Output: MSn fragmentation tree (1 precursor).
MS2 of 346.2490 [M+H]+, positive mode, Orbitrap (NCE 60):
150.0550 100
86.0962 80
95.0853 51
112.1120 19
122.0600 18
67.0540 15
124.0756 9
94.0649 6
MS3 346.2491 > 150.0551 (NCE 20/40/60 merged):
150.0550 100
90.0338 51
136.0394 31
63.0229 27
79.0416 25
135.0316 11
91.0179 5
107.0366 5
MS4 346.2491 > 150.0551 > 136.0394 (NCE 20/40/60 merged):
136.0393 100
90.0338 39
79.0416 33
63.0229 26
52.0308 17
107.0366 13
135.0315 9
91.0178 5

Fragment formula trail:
C20H32N3O2+ -(C12H24N2)-> C8H8NO2+ -(CH2)-> C7H6NO2+
1. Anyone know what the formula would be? C20H31N3O2
2. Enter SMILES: C1CCCCC1(CNC(=O)Cc1ccc(OC)cn1)N1CCCCC1
